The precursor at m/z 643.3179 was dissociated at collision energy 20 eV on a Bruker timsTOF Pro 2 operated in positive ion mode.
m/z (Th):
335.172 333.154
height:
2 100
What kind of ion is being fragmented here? [2M+Na]+. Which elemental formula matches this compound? C14H22N4O4. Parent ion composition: C28H44N8NaO8+. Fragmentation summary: 333.154 C14H22N4NaO4+.
